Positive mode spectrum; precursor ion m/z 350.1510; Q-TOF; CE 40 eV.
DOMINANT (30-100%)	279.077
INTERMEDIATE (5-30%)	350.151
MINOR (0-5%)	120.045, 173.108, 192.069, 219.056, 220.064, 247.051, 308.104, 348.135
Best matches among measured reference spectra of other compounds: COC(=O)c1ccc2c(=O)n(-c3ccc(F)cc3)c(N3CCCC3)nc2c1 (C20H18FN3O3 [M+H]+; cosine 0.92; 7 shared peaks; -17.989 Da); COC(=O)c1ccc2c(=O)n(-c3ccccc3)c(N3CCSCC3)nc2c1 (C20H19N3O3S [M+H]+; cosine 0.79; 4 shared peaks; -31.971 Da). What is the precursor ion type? [M+H]+. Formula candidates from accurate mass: C12H21ClFN7O2 (+2.3 ppm), C20H19N3O3 (+3.1 ppm), C9H25ClFN7O2S (-7.4 ppm); 64 CHNOPSFCl formulas within 10 ppm. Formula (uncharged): C20H19N3O3. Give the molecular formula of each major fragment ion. 308.104 C17H14N3O3+; 279.077 C16H11N2O3+; 220.064 C14H8N2O+; 219.056 C14H7N2O+. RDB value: 13. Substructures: ester, methoxy, benzene ring, pyrrolidine, pyrimidine. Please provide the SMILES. COC(=O)c1ccc2c(=O)n(-c3ccccc3)c(N3CCCC3)nc2c1.
